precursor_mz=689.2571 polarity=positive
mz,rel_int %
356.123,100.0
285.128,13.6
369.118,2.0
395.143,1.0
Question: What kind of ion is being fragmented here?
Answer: [2M+Na]+
Question: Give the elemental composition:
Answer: C17H15N7O
Question: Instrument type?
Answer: Bruker timsTOF Pro 2
Question: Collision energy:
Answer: stepped 20/40/60 eV
Question: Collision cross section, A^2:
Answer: 249.2
